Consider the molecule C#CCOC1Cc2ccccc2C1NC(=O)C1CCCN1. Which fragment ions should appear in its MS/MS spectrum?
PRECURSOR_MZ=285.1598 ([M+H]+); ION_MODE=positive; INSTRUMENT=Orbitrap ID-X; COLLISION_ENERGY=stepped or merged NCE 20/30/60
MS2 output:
- DOMINANT [over 30%]: 70.0649,153.0698,128.0620,115.0866
- INTERMEDIATE [5 to 30%]: 285.1600,129.0698,188.1071,143.0855,171.0805,152.0621,115.0541,117.0698,141.0698
- MINOR [up to 5%]: 155.0603,145.0648,103.0540
